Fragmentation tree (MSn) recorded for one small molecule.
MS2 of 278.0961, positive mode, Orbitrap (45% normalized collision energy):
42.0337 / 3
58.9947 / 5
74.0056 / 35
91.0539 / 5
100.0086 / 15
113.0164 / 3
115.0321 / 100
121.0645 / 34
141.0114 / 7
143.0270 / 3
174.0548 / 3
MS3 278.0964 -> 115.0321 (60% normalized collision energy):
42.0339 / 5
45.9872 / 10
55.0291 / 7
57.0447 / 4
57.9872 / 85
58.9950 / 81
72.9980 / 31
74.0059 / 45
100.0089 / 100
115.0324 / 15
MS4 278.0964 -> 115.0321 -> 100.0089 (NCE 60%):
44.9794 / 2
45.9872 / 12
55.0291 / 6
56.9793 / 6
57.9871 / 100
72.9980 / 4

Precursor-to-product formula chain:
C13H16N3O2S+ -(C9H9NO2)-> C4H7N2S+ -(CH3)-> C3H4N2S+
{"adduct": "[M+H]+", "formula": "C13H15N3O2S", "smiles": "CNc1ncc(C(=O)NCc2cccc(OC)c2)s1"}
